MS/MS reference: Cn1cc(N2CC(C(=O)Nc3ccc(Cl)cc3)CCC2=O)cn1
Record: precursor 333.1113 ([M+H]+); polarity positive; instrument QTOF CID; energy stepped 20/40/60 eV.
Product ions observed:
110.0719 (58, C5H8N3+), 126.0113 (4, C6H5ClN+), 178.0983 (5, C9H12N3O+), 182.0375 (3, C9H9ClNO+), 333.1122 (100, C16H18ClN4O2+)
